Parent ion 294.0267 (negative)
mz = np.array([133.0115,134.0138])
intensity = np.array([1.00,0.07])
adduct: [M-H]-
neutral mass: 295.0337
candidate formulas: C9H10FNO9 (+0.1 ppm), C13H13NO3S2 (+1.0 ppm), C7H14N5O2PS2 (+4.5 ppm), C7H9F4NO7 (+8.3 ppm); 51 CHNOPSFCl formulas within 10 ppm
formula: C13H13NO3S2
groups: sulfonamide; benzene ring; thiophene
smiles: O=S(=O)(NC1C2COCC21)c1csc2ccccc12
instrument: Bruker timsTOF Pro 2
collision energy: 60 eV
ccs: 172.4
